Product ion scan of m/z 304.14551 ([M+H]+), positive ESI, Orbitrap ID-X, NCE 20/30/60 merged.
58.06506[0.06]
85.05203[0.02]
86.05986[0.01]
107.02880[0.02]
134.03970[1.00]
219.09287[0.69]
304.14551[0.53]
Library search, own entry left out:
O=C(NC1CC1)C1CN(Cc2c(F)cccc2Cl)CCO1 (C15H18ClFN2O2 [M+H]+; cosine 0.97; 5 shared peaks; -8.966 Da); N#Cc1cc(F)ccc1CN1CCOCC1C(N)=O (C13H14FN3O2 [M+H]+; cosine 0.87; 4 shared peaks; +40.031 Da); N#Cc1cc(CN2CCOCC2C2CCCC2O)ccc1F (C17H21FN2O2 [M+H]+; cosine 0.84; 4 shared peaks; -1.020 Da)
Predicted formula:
C16H18FN3O2
Structure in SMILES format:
N#Cc1ccc(CN2CCOC(C(=O)NC3CC3)C2)c(F)c1
